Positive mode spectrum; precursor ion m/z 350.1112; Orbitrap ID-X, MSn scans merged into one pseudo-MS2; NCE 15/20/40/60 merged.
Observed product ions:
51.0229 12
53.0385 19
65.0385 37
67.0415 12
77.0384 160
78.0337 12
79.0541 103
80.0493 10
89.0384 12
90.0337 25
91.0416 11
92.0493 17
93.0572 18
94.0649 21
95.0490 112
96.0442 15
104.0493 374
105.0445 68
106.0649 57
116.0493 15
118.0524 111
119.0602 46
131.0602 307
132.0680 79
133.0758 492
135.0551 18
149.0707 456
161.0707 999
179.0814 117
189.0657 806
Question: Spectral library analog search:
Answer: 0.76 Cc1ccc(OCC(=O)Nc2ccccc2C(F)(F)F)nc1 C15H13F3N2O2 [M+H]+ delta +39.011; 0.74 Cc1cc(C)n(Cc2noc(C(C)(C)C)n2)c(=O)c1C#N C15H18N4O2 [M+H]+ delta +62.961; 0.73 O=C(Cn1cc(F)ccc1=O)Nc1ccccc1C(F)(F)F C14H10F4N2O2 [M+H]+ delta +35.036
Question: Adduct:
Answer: [M+H]+
Question: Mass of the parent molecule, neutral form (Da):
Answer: 349.1038
Question: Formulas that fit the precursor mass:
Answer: C17H14F3N3O2 (+0.3 ppm), C10H14F3N9S (-1.6 ppm), C14H24ClN3OS2 (-2.9 ppm); 46 CHNOPSFCl formulas within 5 ppm
Question: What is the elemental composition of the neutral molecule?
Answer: C17H14F3N3O2
Question: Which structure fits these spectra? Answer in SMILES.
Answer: Cc1cc(C)n(CC(=O)Nc2ccccc2C(F)(F)F)c(=O)c1C#N
